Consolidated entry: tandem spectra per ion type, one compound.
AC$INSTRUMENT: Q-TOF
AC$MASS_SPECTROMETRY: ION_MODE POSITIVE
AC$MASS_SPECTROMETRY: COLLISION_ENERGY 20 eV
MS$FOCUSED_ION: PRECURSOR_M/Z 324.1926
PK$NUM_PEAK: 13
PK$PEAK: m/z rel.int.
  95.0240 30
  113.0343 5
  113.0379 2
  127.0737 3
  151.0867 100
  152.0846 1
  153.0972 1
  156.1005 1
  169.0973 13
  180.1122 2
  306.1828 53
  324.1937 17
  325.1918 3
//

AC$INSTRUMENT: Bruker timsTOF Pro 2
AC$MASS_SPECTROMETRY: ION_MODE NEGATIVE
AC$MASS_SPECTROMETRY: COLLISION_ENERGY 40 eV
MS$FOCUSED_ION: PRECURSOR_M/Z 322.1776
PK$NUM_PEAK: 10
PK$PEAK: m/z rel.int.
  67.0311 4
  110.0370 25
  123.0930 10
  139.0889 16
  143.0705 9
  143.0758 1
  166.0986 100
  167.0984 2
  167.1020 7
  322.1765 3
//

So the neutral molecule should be 323.1853 from 324.1926 as [M+H]+; 323.1849 from 322.1776 as [M-H]-.
- So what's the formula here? C16H25N3O4
- Which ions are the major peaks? from the [M+H]+ precursor, 306.1828 C16H24N3O3+, 151.0867 C8H11N2O+, 95.0240 C4H3N2O+
- Predicted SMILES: CC(C)(C)n1cc(C(=O)NCC(C(=O)O)C2CCOCC2)cn1
